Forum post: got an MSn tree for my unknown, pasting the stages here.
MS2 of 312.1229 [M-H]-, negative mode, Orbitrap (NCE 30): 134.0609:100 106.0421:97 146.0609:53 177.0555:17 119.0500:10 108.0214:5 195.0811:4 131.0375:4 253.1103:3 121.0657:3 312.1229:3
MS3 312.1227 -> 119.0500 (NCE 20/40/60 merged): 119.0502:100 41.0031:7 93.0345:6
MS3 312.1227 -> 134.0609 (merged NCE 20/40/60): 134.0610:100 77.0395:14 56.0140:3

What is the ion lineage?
C18H18NO4- -(C10H11NO3)-> C8H7O-
C18H18NO4- -(C10H10O3)-> C8H8NO-
FORMULA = C18H19NO4
SMILES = COc1ccccc1CC(C(=O)O)N(C)C(=O)c1ccccc1
